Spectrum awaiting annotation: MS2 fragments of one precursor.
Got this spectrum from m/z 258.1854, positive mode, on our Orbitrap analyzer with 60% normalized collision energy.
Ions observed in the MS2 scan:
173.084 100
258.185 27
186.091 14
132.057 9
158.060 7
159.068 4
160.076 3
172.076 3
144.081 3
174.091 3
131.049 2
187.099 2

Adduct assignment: [M+H]+. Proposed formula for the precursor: C17H24NO+. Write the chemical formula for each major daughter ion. 186.091 C12H12NO+, 173.084 C11H11NO+, 159.068 C10H9NO+, 158.060 C10H8NO+. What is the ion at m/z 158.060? C10H8NO+. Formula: C17H23NO. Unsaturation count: 7. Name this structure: Schinifoline. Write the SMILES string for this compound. CCCCCCCc1cc(=O)c2ccccc2n1C. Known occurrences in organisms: Zanthoxylum schinifolium, Zanthoxylum simulans.
